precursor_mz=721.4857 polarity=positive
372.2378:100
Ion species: [2M+Na]+. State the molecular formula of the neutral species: C18H31N5O2. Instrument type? Bruker timsTOF Pro 2. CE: 60 eV. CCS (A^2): 272.2.
